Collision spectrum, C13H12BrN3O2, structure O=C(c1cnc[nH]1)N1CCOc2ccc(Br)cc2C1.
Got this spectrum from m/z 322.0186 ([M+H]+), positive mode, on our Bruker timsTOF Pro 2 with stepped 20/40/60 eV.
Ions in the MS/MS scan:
++ (5-30%) at m/z 228.002	322.019.
+++ (above 30% of base peak) at m/z 94.041	95.025	138.067.
